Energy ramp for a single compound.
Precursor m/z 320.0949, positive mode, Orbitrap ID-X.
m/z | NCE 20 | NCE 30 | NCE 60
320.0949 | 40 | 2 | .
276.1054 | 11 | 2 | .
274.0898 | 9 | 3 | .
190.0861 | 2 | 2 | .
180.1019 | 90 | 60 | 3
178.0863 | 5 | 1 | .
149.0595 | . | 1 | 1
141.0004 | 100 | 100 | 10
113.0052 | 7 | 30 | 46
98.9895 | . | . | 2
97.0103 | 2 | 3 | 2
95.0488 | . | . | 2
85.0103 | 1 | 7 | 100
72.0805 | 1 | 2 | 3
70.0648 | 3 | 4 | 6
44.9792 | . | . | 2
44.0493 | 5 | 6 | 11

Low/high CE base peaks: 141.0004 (C6H5O2S+) / 85.0103 (C4H5S+).
{"adduct": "[M+H]+", "fragments": "276.1054 C15H18NO2S+, 180.1019 C10H14NO2+, 141.0004 C6H5O2S+, 113.0052 C5H5OS+, 85.0103 C4H5S+, 44.0493 C2H6N+", "formula": "C16H17NO4S", "smiles": "CN(CC1COc2ccccc2O1)C(C(=O)O)c1ccsc1"}
